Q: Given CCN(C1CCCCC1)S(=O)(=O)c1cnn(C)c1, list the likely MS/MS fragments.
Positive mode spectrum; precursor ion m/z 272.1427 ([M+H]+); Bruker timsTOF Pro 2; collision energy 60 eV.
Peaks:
mz:79.980 RelativeIntensity:100, mz:83.060 RelativeIntensity:83, mz:81.045 RelativeIntensity:42, mz:82.052 RelativeIntensity:35, mz:117.996 RelativeIntensity:7, mz:81.975 RelativeIntensity:5,
mz:66.021 RelativeIntensity:4, mz:145.009 RelativeIntensity:2
Collision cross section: 167.3
